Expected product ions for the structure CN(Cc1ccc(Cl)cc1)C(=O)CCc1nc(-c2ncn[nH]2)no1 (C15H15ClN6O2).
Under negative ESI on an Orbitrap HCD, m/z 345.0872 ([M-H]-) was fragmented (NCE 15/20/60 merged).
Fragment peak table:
mz[345.0877]=0.086 mz[261.0440]=0.075 mz[190.0372]=0.265 mz[162.0418]=0.065 mz[148.0153]=0.134 mz[108.0314]=1.000 mz[80.0250]=0.077 mz[66.0094]=0.070 mz[41.9981]=0.020
